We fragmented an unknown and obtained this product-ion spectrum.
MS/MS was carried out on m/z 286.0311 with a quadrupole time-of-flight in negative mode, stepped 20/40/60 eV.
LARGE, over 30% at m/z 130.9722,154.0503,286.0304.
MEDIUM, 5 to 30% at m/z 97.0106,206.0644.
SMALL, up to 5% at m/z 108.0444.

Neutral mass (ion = [M-H]-): 286.0311 + 1.0073 = 287.0384 Da.
Of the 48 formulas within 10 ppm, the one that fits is C12H14ClNO3S (+0.3 ppm, RDBE 6).
Explained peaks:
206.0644 C11H12NOS-, loss of CHClO2
154.0503 C7H8NO3-, loss of C5H5ClS
130.9722 C5H4ClS-, loss of C7H9NO3
97.0106 C5H5S-, loss of C7H8ClNO3
For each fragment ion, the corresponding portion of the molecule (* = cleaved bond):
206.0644 *c1c(C)csc1C(=O)N1CCCCC1*
154.0503 *C(=O)N1CCCCC1C(=O)O
130.9722 *c1scc(C)c1Cl
97.0106 *c1scc(C)c1*
Taken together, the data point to 1-(3-chloro-4-methylthiophene-2-carbonyl)piperidine-2-carboxylic acid (C12H14ClNO3S; Cc1csc(C(=O)N2CCCCC2C(=O)O)c1Cl).
